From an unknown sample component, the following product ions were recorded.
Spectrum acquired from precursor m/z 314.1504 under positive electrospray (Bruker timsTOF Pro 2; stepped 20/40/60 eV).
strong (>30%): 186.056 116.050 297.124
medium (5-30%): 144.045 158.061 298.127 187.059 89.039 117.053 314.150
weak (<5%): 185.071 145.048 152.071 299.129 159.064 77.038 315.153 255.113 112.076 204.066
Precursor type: [M+H]+. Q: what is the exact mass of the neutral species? 313.1426. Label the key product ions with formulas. 297.124 C17H17N2O3+; 186.056 C11H8NO2+; 158.061 C10H8NO+; 144.045 C9H6NO+; 116.050 C8H6N+. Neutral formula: C17H19N3O3. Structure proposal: N(C(=O)c1nc(-c2ccccc2)oc1C)C1CCC(C(N)=O)C1.
